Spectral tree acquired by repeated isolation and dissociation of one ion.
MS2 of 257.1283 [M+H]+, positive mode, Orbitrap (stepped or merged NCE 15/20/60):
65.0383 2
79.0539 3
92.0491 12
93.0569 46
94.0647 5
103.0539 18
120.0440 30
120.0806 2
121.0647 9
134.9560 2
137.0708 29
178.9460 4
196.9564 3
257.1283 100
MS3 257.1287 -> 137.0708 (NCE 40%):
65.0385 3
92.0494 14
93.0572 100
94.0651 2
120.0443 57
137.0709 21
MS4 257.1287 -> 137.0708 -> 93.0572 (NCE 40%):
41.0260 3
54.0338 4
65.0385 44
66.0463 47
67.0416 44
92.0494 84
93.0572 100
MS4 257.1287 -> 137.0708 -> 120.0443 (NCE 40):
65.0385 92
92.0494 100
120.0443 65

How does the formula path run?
C15H17N2O2+ -(C8H8O)-> C7H9N2O+ -(CH2NO)-> C6H7N+
C15H17N2O2+ -(C8H8O)-> C7H9N2O+ -(H3N)-> C7H6NO+
formula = C15H16N2O2
smiles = c1cccc(C(CO)NC(=O)Cc2cccnc2)c1
